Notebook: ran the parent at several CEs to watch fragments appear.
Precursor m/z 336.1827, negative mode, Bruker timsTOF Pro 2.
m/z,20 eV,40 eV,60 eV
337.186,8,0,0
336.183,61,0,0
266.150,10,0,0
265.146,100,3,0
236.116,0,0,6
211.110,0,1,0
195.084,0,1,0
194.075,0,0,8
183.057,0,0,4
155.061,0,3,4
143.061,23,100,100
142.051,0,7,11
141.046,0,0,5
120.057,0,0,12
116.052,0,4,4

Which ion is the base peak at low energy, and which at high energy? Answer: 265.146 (C16H17N4-) and 143.061 (C9H7N2-), respectively.
So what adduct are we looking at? [M-H]-. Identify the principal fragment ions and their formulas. 265.146 C16H17N4-, 143.061 C9H7N2-, 120.057 C6H6N3-. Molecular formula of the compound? C19H23N5O. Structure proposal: CCNC(=O)c1cc(NCc2cn(C)nc2CC)nc2ccccc12.
